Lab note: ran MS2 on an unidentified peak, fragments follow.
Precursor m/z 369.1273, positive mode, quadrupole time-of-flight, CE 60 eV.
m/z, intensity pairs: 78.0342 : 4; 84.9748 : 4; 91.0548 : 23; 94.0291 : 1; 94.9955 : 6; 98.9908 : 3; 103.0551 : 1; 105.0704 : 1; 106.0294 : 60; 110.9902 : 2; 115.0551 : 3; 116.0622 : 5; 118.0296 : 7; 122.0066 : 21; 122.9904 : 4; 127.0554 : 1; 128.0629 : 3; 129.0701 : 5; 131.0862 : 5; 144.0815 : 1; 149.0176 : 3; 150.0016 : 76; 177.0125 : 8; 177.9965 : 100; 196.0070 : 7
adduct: [M+H]+
neutral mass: 368.1195
fragments: 177.9965 C8H4NO2S+; 177.0125 C8H5N2OS+; 150.0016 C7H4NOS+; 131.0862 C10H11+; 122.0066 C6H4NS+; 116.0622 C9H8+; 106.0294 C6H4NO+; 91.0548 C7H7+
diagnostic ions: 91.0548 = benzyl/tropylium
formula: C20H20N2O3S
rdbe: 12
groups: amide, benzene ring, morpholine, furan, thiazole
smiles: O=C(c1csc(-c2ccoc2)n1)N1CCOC(CCc2ccccc2)C1
